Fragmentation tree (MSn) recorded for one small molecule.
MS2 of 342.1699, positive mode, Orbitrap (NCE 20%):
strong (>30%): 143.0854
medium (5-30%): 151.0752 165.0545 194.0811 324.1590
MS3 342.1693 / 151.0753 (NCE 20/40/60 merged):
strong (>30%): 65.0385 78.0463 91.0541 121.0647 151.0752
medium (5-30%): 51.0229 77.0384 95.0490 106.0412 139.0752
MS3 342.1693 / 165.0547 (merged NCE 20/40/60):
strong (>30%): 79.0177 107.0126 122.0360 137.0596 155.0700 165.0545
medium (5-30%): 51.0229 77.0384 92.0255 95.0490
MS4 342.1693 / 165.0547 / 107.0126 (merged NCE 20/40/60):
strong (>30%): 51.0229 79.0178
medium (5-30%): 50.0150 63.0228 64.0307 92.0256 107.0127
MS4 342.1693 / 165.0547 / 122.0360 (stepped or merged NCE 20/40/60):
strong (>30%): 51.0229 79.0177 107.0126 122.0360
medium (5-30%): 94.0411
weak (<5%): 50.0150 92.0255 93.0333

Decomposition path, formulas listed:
C20H24NO4+, minus C11H15NO gives C9H9O3+, minus C3H6O gives C6H3O2+
C20H24NO4+, minus C11H15NO gives C9H9O3+, minus C2H3O gives C7H6O2+
Adduct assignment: [M+H]+
Candidate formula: C20H23NO4
Deduced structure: COc1cc(OC)cc(C(=O)NCC2(O)CCc3ccccc3C2)c1
